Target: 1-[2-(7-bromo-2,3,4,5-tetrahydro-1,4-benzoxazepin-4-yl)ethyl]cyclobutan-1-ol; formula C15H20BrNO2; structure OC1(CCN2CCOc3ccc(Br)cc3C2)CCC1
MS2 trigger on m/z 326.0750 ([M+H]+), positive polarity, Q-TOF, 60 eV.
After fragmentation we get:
| m/z | rel. int. | ion |
|---|---|---|
| 77.0387 | 12 | C6H5+ |
| 78.0470 | 23 | C6H6+ |
| 79.0540 | 13 | C6H7+ |
| 81.0709 | 10 | C6H9+ |
| 90.0471 | 11 | C7H6+ |
| 91.0551 | 10 | C7H7+ |
| 104.0619 | 20 | C8H8+ |
| 105.0694 | 19 | C8H9+ |
| 106.0410 | 10 | C7H6O+ |
| 131.0497 | 21 | C9H7O+ |
| 132.0572 | 100 | C9H8O+ |
| 134.0723 | 34 | C9H10O+ |
| 160.0763 | 25 | C10H10NO+ |
| 168.9648 | 18 | C7H6Br+ |
| 184.9595 | 61 | C7H6BrO+ |
| 240.0017 | 25 | C10H11BrNO+ |
